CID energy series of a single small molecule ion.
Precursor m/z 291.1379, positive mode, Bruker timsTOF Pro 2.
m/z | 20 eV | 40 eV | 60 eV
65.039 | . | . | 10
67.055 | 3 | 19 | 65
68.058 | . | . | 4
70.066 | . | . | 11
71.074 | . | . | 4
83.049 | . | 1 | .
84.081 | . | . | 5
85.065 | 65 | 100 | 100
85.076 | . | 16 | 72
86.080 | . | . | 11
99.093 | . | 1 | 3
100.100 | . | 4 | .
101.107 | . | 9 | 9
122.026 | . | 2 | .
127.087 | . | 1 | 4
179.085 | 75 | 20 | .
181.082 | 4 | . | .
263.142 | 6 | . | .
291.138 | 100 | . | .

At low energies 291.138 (C12H23N2O4S+) dominates the spectrum; 85.065 (C5H9O+) does so at high energies.
Question: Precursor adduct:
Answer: [M+H]+
Question: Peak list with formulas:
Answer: 179.085 C6H15N2O2S+; 85.065 C5H9O+; 70.066 C4H8N+; 67.055 C5H7+
Question: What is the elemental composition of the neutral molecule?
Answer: C12H22N2O4S
Question: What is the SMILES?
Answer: CC1CN(C(=O)C2CCCCO2)CCN1S(C)(=O)=O
